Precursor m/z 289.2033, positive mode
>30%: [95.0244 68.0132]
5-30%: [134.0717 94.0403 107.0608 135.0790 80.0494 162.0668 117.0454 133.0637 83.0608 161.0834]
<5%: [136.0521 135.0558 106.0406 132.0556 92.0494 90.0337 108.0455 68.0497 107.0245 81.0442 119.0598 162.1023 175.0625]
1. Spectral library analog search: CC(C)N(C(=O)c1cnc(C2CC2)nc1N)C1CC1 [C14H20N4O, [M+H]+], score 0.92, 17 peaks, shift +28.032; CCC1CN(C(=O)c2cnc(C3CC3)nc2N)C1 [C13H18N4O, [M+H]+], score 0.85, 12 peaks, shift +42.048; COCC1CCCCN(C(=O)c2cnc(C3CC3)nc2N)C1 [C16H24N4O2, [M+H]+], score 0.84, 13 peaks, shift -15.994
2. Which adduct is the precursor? [M+H]+
3. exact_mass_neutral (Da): 288.1950
4. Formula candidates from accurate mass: C14H29N2O2P (-2.2 ppm), C16H24N4O (+3.5 ppm), C13H28N4OS (-8.2 ppm), C9H21FN10 (+8.9 ppm); 9 CHNOPSFCl formulas within 10 ppm
5. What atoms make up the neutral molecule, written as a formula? C16H24N4O
6. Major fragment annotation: 162.0668 C8H8N3O+; 134.0717 C7H8N3+; 117.0454 C7H5N2+; 94.0403 C4H4N3+; 80.0494 C5H6N+
7. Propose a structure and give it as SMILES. CC(C)C(C)N(C(=O)c1cnc(C2CC2)nc1N)C1CC1
8. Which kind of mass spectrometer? Bruker timsTOF Pro 2
9. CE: 60 eV
10. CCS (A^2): 172.3
